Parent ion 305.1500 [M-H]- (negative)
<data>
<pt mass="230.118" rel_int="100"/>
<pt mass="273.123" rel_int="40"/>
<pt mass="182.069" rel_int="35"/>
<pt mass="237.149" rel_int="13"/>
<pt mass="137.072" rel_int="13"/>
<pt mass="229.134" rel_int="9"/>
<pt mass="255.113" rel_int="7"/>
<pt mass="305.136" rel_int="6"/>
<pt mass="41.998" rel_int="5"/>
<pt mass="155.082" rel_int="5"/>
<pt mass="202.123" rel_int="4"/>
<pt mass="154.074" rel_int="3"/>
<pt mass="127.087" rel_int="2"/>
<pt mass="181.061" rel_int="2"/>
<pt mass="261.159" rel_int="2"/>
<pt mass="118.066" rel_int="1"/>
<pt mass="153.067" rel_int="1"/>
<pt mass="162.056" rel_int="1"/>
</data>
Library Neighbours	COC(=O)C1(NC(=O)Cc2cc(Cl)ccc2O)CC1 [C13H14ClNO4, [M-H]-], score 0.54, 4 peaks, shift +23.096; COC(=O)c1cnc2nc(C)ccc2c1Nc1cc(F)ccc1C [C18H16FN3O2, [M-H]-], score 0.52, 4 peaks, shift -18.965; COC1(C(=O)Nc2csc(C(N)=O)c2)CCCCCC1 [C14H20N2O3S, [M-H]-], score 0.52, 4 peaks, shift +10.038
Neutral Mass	306.1580
Formula	C16H22N2O4
Fragments	273.123 C15H17N2O3-; 230.118 C14H16NO2-; 182.069 C8H10N2O3-
Smiles	COC1(CC(C)C)NC(=O)C(O)(Cc2ccccc2)NC1=O
Name	Diatretol
Main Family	Tricholomataceae
Instrument	Orbitrap ID-X
Collision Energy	NCE 20%
